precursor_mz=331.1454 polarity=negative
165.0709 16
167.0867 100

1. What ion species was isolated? [M-H]-
2. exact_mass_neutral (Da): 332.1525
3. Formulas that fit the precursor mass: C21H20N2O2 (+0.6 ppm), C18H21FN2O3 (-2.8 ppm), C8H25ClN8O2S (+5.1 ppm), C10H26Cl2N6O2 (+9.8 ppm); 52 CHNOPSFCl formulas within 10 ppm
4. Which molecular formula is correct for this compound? C21H20N2O2
5. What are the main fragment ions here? 167.0867 C13H11-, 165.0709 C13H9-
6. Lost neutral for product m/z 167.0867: C8H8N2O2
7. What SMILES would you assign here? c1(C(=O)NCC(c2ccccc2)c2ccccc2)ccc(=O)n(C)c1
8. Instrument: Bruker timsTOF Pro 2
9. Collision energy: 40 eV
10. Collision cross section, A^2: 189.3
